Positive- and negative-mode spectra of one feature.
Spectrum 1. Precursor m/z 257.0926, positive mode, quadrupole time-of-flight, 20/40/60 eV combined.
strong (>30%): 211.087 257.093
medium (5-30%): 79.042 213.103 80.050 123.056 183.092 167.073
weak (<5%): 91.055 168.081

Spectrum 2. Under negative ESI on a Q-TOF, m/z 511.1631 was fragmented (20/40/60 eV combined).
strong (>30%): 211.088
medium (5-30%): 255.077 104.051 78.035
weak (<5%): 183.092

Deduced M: 256.0853 from 257.0926 as [M+H]+; 256.0852 from 511.1631 as [2M-H]-.
FORMULA	C14H12N2O3
FRAGMENTS	from the [M+H]+ precursor, 213.103 C13H13N2O+, 211.087 C13H11N2O+, 123.056 C6H7N2O+, 80.050 C5H6N+, 79.042 C5H5N+
SMILES	OC(=O)C(NC(=O)c1ccncc1)c1ccccc1
NAME	(2S)-2-phenyl-2-[(pyridin-4-yl)formamido]acetic acid
